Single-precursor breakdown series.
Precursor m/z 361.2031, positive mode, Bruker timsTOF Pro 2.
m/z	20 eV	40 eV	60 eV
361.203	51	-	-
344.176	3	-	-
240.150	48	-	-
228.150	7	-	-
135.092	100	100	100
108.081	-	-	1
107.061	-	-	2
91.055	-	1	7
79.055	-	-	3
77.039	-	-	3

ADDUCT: [M+H]+
FRAGMENTS: 240.150 C15H18N3+, 135.092 C8H11N2+
FORMULA: C22H24N4O
SMILES: n1c(CNC(C(=O)Nc2ccccc2)c2ccccc2)cc2n1CCCC2
NAME: N,2-diphenyl-2-[({4H,5H,6H,7H-pyrazolo[1,5-a]pyridin-2-yl}methyl)amino]acetamide
